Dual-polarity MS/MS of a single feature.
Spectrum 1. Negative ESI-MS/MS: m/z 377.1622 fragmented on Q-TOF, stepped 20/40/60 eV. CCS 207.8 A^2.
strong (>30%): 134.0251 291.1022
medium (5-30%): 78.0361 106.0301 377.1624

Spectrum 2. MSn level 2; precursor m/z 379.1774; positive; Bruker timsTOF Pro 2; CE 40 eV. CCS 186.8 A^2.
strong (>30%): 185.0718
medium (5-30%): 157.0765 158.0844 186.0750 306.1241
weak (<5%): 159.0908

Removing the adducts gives 378.1695 from 377.1622 as [M-H]-; 378.1701 from 379.1774 as [M+H]+.
formula	C21H22N4O3
fragments	from the [M+H]+ precursor, 306.1241 C18H16N3O2+; 185.0718 C11H9N2O+; 158.0844 C10H10N2+; 157.0765 C10H9N2+
smiles	Cc1nc2ccc(C(=O)Nc3ccc(OCC(=O)N(C)C)cc3)cc2nc1C
